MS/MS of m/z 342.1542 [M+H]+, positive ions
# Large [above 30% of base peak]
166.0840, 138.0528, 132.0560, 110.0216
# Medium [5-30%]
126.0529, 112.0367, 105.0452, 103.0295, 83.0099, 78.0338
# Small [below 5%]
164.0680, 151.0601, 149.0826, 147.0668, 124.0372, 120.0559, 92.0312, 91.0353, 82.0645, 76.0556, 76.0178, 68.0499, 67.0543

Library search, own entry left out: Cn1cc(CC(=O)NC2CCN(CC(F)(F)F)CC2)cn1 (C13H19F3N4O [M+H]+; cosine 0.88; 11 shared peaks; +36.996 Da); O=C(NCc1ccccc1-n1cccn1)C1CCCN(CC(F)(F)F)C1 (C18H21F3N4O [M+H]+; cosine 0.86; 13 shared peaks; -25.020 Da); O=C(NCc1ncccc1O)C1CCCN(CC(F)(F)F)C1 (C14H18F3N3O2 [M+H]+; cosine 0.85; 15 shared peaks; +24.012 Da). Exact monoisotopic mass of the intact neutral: 341.1463. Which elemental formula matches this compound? C15H18F3N5O. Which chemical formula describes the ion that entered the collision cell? C15H19F3N5O+. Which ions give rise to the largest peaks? 166.0840 C7H11F3N+; 138.0528 C5H7F3N+; 132.0560 C7H6N3+; 110.0216 C3H3F3N+; 105.0452 C6H5N2+. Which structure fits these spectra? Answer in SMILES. O=C(NCc1nc2cccnc2[nH]1)C1CCCN(CC(F)(F)F)C1. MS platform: Bruker timsTOF Pro 2. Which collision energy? 60 eV. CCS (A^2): 176.8.
